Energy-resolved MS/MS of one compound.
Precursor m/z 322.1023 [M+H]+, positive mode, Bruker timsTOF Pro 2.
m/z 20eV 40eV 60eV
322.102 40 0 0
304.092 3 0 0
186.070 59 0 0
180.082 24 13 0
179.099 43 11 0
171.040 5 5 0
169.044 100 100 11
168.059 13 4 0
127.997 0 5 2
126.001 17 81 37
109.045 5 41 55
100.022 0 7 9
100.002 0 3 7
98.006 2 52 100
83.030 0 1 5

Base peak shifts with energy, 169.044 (C7H9N2OS+) first, then 98.006 (C4H4NS+) at the top of the ramp.
- Which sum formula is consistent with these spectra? C15H16FN3O2S
- What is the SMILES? Cc1ncc(C(=O)NCCNC(=O)Cc2ccc(F)cc2)s1
